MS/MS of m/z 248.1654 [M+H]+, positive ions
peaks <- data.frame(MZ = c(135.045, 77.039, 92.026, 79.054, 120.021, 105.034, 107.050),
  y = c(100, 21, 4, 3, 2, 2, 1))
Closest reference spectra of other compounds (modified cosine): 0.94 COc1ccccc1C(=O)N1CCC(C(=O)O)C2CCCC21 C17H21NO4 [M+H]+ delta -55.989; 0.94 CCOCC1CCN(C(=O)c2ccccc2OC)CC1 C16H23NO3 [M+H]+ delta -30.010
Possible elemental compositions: C8H21N7S (+0.8 ppm), C12H22FNO3 (-1.0 ppm), C15H21NO2 (+3.6 ppm), C10H22ClN5 (+7.1 ppm), C8H18FN7O (+9.9 ppm)
What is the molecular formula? C15H21NO2
Major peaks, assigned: 135.045 C8H7O2+; 92.026 C6H4O+; 79.054 C6H7+; 77.039 C6H5+
How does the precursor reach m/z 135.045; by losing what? C7H15N
Marker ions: 135.045 = methylenedioxybenzyl or methoxybenzoyl; 77.039 = phenyl
Please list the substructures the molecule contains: amide, methoxy, benzene ring
Inferred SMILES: COc1ccccc1C(=O)NCC1CCCCC1
Instrument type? Bruker timsTOF Pro 2
Which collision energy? 40 eV
Collision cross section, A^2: 160.8
